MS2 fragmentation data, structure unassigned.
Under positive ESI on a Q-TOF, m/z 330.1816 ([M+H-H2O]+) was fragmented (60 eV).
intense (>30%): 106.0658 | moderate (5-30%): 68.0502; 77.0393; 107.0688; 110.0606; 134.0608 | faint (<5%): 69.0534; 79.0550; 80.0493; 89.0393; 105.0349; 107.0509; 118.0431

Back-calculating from [M+H-H2O]+, 330.1816 + 17.0033 yields a neutral mass of 347.1849 Da.
34 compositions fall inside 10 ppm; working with C18H25N3O4 (+1.1 ppm; RDBE 8).
Breaking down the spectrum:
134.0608 C8H8NO+, loss of C10H16N2O2
110.0606 C6H8NO+, loss of C12H16N2O2
106.0658 C7H8N+, loss of C11H16N2O3
77.0393 C6H5+, loss of C12H19N3O3
68.0502 C4H6N+, loss of C14H18N2O3
Here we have 4-{[1-({2,5-dioxaspiro[3.4]octan-6-yl}methyl)piperidin-4-yl]oxy}pyridine-2-carboxamide, C18H25N3O4, whose SMILES is C1CN(CC2CCC3(COC3)O2)CCC1Oc1ccnc(C(N)=O)c1.
